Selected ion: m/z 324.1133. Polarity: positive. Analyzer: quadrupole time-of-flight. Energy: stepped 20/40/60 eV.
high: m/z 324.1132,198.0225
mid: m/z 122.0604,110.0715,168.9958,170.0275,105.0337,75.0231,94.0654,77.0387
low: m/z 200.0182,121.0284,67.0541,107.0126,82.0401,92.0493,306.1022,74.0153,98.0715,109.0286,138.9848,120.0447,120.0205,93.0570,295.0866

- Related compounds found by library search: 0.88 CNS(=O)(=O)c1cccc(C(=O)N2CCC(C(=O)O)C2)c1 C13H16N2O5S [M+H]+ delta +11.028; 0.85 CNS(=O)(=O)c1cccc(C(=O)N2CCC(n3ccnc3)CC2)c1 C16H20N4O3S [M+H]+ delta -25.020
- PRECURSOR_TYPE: [M+H]+
- Formulas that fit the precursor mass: C13H17N5O3S (+2.5 ppm), C11H19F5NO2P (-4.1 ppm), C12H21NO7S (+6.7 ppm), C10H13N9O4 (-9.4 ppm); 56 CHNOPSFCl formulas within 10 ppm
- Neutral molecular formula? C13H17N5O3S
- Formula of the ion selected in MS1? C13H18N5O3S+
- Unsaturation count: 8
- Groups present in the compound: amide, sulfonamide, benzene ring
- Structure, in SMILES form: CCn1cnnc1CNC(=O)c1cccc(S(=O)(=O)NC)c1
